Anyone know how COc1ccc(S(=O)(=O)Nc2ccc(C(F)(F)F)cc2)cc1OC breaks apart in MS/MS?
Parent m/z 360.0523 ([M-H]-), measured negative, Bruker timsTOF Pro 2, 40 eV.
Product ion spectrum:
**INTERMEDIATE, 5-30%** 95.015; 210.055; 238.050; 239.040; 280.061; 281.069; 296.021; 316.028; 324.016
**DOMINANT, above 30% of base peak** 266.045; 330.007; 344.023
Ion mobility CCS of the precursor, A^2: 177.6
